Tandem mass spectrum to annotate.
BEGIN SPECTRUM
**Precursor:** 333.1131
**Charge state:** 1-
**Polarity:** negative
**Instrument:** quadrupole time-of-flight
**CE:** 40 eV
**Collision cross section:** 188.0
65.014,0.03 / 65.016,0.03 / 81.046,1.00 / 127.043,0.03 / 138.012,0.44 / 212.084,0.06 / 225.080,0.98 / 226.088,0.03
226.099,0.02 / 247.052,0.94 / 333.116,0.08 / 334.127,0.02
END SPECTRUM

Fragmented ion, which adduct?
[M-H]-
Precursor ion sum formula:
C16H18ClN4O2-
If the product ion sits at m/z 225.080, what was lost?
C5H4N2O
Which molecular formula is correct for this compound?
C16H19ClN4O2
Annotated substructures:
amide, tertiary amine, benzene ring, morpholine, pyrazole, aryl chloride
Annotated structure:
c1(C(=O)Nc2ccc(CN3CCOCC3)c(Cl)c2)cnn(C)c1
